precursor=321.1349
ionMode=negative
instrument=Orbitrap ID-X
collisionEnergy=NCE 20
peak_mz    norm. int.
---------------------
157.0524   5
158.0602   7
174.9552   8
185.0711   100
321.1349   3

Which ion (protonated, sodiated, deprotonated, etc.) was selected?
[M-H]-
Elemental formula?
C18H18N4O2
SMILES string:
O=C(Cn1cc(-c2ccccc2)ncc1=O)NCCn1cccc1
